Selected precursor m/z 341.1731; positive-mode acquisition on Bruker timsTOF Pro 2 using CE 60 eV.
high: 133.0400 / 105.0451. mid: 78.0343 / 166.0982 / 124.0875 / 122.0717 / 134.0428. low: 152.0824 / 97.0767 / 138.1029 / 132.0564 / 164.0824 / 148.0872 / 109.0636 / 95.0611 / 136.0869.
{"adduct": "[M+H]+", "neutral_mass": "340.1648", "fragments": "166.0982 C8H12N3O+, 133.0400 C7H5N2O+, 124.0875 C6H10N3+, 105.0451 C6H5N2+, 78.0343 C5H4N+", "formula": "C17H20N6O2", "rdbe": "11", "smiles": "CN(C)c1nccc(C2CN(C(=O)c3cc(C#N)cn3C)CCO2)n1"}
